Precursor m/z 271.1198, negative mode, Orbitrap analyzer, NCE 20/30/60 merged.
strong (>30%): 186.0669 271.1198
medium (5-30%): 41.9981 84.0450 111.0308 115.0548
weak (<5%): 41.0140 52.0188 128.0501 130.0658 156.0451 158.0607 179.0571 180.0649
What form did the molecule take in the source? [M-H]-. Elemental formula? C14H16N4O2. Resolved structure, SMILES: O=C(NC(Cc1ccccc1)c1n[nH]c(=O)[nH]1)C1CC1.
